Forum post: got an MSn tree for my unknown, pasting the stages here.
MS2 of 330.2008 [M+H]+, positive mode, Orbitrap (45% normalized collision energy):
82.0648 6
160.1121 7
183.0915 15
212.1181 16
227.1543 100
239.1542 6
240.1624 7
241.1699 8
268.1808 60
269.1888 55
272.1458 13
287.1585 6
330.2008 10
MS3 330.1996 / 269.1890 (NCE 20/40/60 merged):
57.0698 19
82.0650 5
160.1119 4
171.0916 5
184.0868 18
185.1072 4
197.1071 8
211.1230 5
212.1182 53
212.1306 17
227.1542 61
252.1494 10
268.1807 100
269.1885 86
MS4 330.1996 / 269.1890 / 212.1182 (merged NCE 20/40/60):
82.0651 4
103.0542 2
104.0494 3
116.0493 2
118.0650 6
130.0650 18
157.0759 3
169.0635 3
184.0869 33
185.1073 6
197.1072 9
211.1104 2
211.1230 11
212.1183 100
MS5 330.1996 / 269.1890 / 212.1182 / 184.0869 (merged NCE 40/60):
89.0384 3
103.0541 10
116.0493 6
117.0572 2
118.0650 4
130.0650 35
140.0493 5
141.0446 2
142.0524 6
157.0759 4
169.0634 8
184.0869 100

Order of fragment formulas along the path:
C19H28N3S+, minus C2H5S gives C17H23N3+, minus C4H9 gives C13H14N3+, minus C2H4 gives C11H10N3+
1. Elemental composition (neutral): C19H27N3S
2. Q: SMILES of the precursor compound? CCSC1=NC2(CCNCC2)N=C1c1ccc(C(C)(C)C)cc1
